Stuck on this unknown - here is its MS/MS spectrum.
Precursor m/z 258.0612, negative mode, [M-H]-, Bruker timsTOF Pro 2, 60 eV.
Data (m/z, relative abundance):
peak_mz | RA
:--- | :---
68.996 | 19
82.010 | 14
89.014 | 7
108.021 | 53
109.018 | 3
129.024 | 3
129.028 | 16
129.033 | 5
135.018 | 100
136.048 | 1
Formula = C9H8F3N5O
Smiles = n1(CC(=O)Nc2cn[nH]c2)ccc(C(F)(F)F)n1
